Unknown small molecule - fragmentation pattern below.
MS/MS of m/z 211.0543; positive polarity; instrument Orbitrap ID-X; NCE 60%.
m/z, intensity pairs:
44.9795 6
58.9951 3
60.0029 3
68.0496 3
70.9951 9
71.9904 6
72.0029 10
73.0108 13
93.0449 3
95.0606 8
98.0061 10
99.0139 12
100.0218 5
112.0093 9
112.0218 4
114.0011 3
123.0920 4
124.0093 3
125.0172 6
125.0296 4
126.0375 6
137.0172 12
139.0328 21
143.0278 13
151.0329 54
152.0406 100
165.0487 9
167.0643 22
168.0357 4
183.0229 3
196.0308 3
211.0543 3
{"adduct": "[M+H]+", "formula": "C9H10N2O2S", "smiles": "n1c(CC)c(C(=O)O)n2cc(C)sc12"}
